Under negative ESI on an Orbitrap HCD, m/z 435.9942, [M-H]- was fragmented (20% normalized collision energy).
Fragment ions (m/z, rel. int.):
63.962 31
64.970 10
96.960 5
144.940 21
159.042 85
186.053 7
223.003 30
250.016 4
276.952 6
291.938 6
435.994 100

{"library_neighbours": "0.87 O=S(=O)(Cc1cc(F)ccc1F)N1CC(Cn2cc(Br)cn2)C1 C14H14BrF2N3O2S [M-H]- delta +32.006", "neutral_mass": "437.0020", "formula": "C15H15BrF3N3O2S", "smiles": "O=S(=O)(Cc1ccc(C(F)(F)F)cc1)N1CC(Cn2cc(Br)cn2)C1"}
